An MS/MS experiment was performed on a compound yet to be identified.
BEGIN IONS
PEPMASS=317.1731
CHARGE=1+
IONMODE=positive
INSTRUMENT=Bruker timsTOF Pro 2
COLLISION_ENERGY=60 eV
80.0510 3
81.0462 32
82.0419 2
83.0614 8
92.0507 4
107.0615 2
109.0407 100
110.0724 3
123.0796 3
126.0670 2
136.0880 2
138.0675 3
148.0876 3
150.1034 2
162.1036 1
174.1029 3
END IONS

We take [M+H]+, so the intact neutral weighs 317.1731 - 1.0073 = 316.1658 Da.
Formula: C15H20N6O2, +3.3 ppm, RDBE 9 (one of 31 candidates at 10 ppm).
Interpreting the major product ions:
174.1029 C10H12N3+, loss of C5H9N3O2
148.0876 C8H10N3+, loss of C7H11N3O2
109.0407 C5H5N2O+, loss of C10H16N4O
83.0614 C4H7N2+, loss of C11H14N4O2
81.0462 C4H5N2+, loss of C11H16N4O2
Product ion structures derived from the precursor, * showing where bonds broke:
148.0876 *CCC(*)c1nc(C2CC2)n[nH]1
109.0407 *C(=O)c1cncn1C
83.0614 *c1cncn1C
81.0462 *c1cncn1C
What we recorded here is N-{[(2R,5S)-5-(3-cyclopropyl-1H-1,2,4-triazol-5-yl)oxolan-2-yl]methyl}-1-methyl-1H-imidazole-5-carboxamide, with formula C15H20N6O2 and SMILES Cn1cncc1C(=O)NCC1CCC(c2nc(C3CC3)n[nH]2)O1.
